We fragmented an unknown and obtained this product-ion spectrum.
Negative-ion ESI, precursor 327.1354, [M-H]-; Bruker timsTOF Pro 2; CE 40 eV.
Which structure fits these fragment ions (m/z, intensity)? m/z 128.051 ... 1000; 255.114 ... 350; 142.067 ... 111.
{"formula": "C18H20N2O4", "smiles": "O=C(O)CCN(CC1CCCO1)C(=O)c1nccc2ccccc12"}
